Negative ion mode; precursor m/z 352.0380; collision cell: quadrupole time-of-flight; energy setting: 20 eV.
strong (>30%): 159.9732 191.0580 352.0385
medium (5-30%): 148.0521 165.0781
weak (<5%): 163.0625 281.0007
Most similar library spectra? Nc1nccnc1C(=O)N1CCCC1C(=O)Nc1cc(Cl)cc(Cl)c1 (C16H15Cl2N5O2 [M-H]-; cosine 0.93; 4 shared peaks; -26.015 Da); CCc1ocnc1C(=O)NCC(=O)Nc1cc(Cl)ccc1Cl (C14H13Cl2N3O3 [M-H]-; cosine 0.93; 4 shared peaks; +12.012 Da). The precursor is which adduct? [M-H]-. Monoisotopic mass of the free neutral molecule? 353.0446. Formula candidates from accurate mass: C14H13Cl2N5O2 (+1.8 ppm), C14H12ClF4NO3 (+3.1 ppm), C18H9F2N3OS (+5.2 ppm), C13H17Cl2NO6 (+5.6 ppm), C20H10F3NS (-9.4 ppm); 128 CHNOPSFCl formulas within 10 ppm. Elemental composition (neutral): C14H13Cl2N5O2. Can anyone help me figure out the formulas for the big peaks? 191.0580 C8H7N4O2-; 165.0781 C7H9N4O-; 159.9732 C6H4Cl2N-; 148.0521 C7H6N3O-. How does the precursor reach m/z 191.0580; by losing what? C6H5Cl2N. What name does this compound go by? 2-[1-(3-aminopyrazin-2-yl)-N-methylformamido]-N-(3,4-dichlorophenyl)acetamide. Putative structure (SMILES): CN(CC(=O)Nc1ccc(Cl)c(Cl)c1)C(=O)c1nccnc1N.
